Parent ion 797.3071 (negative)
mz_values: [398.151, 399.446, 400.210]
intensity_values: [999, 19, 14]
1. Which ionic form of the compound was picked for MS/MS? [2M-H]-
2. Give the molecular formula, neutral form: C24H21N3O3
3. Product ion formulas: 398.151 C24H20N3O3-
4. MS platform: Bruker timsTOF Pro 2
5. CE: 20 eV
6. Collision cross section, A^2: 283.9
